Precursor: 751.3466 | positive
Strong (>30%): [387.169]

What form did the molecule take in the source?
[2M+Na]+
Determine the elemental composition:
C22H24N2O3
Can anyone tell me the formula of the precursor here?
C44H48N4NaO6+
Assigned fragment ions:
387.169 C22H24N2NaO3+
Number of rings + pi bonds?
12
Instrument:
Bruker timsTOF Pro 2
Energy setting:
40 eV
Collision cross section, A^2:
264.9
